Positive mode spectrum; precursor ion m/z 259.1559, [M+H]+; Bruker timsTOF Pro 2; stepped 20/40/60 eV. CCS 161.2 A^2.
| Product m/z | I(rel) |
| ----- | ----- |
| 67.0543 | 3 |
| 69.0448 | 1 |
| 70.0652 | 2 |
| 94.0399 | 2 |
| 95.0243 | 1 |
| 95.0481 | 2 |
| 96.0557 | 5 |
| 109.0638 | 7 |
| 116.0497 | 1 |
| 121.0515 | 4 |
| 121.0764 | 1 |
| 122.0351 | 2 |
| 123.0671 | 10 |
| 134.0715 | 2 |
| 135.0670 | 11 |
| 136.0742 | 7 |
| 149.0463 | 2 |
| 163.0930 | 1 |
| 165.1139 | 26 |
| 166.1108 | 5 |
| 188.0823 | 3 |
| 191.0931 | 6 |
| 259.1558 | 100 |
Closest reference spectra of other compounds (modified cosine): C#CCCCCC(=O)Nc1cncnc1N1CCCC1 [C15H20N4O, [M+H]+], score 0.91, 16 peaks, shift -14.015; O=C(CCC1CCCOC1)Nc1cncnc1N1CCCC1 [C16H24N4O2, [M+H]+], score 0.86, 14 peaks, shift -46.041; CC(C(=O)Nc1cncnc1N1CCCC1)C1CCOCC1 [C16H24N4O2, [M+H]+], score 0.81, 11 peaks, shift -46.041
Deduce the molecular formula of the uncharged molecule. C14H18N4O
Identify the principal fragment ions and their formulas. 165.1139 C8H13N4+, 135.0670 C6H7N4+, 123.0671 C5H7N4+
m/z 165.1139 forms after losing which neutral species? C6H6O
Moieties: amide; pyrrolidine; pyrimidine
Canonical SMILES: O=C(Nc1cncnc1N1CCCC1)C1CC=CC1
